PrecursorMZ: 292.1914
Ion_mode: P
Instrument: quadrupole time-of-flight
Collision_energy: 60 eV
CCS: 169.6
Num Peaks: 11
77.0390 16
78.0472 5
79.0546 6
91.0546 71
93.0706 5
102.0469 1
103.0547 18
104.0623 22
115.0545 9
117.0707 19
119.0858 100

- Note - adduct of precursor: [M+H]+
- Neutral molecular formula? C17H25NO3
- Predicted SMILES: COC(=O)C(O)C1CCN(Cc2ccc(C)c(C)c2)CC1
